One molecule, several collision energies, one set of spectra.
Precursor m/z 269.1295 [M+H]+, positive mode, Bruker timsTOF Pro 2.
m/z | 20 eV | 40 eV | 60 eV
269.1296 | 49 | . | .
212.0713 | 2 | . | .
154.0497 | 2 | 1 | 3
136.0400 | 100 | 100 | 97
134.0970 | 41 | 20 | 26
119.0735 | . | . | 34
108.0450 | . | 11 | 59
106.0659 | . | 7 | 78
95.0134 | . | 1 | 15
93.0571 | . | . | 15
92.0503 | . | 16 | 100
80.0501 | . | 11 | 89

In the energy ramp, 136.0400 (C7H6NO2+) starts as the base peak and 92.0503 (C6H6N+) ends as it.
{"formula": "C16H16N2O2", "smiles": "Cc1cc(=O)c(C(=O)N2CC(C)c3ccccc32)c[nH]1"}
